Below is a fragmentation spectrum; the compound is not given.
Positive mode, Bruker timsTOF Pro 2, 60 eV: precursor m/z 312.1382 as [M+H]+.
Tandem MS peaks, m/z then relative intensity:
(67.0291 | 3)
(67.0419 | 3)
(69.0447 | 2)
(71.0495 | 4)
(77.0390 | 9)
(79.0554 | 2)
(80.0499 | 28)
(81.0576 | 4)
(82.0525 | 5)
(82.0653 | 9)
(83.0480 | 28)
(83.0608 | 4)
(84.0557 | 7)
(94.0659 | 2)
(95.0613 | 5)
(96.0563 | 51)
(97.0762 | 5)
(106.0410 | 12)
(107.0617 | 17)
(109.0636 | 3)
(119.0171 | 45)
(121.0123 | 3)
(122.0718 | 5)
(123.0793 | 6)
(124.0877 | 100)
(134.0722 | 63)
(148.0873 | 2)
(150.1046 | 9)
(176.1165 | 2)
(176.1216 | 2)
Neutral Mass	311.1304
Precursor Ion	C14H22N3O3S+
Formula	C14H21N3O3S
Rdbe	6
Groups	amide, pyrazole
Smiles	C1CC1c1cc(NC(=O)C(C)C)n(C2CCS(=O)(=O)C2)n1
Name	N-[3-cyclopropyl-1-(1,1-dioxo-1lambda6-thiolan-3-yl)-1H-pyrazol-5-yl]-2-methylpropanamide
